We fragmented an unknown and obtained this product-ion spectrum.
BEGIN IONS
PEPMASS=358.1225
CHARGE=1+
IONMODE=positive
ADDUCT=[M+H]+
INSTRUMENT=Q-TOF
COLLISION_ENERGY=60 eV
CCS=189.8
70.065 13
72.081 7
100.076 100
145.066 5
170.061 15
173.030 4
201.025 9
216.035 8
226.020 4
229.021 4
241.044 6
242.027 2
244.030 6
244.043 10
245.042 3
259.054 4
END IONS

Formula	C18H19N3O3S
Smiles	COc1ccc(-c2cc3nc(CN4CCOCC4)[nH]c(=O)c3s2)cc1
Name	6-(4-methoxyphenyl)-2-[(morpholin-4-yl)methyl]-3H,4H-thieno[3,2-d]pyrimidin-4-one
